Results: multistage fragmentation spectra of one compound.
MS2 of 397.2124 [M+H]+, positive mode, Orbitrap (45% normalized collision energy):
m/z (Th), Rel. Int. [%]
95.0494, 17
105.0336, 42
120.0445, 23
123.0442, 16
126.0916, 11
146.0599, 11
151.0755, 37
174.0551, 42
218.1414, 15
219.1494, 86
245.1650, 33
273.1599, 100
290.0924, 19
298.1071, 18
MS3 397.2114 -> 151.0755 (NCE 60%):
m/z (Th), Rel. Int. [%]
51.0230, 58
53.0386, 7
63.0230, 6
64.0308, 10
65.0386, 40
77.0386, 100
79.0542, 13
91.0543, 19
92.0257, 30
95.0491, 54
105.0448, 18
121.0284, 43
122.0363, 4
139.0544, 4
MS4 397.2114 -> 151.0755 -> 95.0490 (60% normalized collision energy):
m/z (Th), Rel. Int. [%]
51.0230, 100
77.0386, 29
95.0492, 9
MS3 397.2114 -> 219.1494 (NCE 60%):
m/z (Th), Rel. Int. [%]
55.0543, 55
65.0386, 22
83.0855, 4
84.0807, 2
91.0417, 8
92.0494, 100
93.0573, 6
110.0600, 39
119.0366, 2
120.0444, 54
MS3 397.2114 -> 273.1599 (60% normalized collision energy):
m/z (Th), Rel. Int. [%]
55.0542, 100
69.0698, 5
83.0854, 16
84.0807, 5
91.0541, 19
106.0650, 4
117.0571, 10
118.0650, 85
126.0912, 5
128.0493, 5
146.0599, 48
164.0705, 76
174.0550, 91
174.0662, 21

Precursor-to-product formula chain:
C23H29N2O4+ -(C14H18N2O2)-> C9H11O2+ -(C3H4O)-> C6H7O+
C23H29N2O4+ -(C10H10O3)-> C13H19N2O+
C23H29N2O4+ -(C7H8O2)-> C16H21N2O2+
{"formula": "C23H28N2O4", "smiles": "O=C(c1cccc(NC(=O)C(C)Oc2ccccc2OC)c1)N1CCC(C)CC1"}
